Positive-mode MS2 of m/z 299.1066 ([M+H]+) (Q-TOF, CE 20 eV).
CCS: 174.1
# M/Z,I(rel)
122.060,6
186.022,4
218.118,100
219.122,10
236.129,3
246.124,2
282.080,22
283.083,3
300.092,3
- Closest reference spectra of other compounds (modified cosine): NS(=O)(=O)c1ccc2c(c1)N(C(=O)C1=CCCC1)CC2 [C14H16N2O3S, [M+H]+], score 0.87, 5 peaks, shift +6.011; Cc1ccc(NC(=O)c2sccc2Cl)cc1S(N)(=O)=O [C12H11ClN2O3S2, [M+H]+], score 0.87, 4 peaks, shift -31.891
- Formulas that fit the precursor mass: C10H19FN2O5S (-1.8 ppm), C13H18N2O4S (+2.0 ppm), C8H13F3N6O3 (-2.7 ppm), C8H19ClN6O2S (+4.9 ppm), C13H18F4OS (-7.1 ppm); 43 CHNOPSFCl formulas within 10 ppm
- Best-fit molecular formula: C13H18N2O4S
- Annotation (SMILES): COc1ccc(S(N)(=O)=O)cc1NC(=O)C1CCCC1
